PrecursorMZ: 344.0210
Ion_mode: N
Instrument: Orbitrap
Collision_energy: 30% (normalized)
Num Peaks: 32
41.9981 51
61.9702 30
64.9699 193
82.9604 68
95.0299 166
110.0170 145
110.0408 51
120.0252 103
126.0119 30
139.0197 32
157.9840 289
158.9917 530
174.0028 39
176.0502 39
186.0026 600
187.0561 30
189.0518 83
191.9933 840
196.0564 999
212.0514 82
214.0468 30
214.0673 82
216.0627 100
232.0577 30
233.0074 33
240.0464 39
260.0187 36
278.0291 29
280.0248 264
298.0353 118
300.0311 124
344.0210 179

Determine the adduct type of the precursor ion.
[M-H]-
What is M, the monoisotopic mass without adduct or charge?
345.0283
Formula, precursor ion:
C14H9F3NO4S-
Fragment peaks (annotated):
191.9933 C6H4F2NO2S-; 186.0026 C7H5FNO2S-; 158.9917 C6H4FO2S-
Formula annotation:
C14H10F3NO4S
Rings/DBs:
9
Structural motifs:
carboxylic acid; sulfonamide; benzene ring; aryl fluoride
SMILES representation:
O=C(O)c1ccc(F)c(CNS(=O)(=O)c2ccc(F)cc2F)c1
